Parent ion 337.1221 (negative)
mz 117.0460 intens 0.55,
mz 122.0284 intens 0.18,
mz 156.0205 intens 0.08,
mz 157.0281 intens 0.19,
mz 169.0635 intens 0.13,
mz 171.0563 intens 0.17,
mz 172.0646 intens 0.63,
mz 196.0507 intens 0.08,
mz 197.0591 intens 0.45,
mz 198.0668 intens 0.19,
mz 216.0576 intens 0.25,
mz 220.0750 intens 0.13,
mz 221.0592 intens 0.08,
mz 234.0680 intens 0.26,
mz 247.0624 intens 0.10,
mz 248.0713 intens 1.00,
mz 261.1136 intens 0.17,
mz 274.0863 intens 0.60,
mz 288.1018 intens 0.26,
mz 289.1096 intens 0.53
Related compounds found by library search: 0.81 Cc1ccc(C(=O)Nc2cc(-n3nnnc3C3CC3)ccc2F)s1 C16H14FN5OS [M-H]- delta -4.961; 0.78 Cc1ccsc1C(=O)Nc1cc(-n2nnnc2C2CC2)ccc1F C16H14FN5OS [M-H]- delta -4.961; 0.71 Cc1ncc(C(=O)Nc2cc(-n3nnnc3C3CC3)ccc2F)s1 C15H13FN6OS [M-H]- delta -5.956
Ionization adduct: [M-H]-
Molecular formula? C17H15FN6O
Note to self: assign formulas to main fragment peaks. 117.0460 C7H5N2-
Total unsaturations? 13
SMILES: Cc1ccc(C(=O)Nc2cc(-n3nnnc3C3CC3)ccc2F)cn1
Which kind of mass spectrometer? Bruker timsTOF Pro 2
Collision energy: 40 eV
Collision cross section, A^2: 181.1
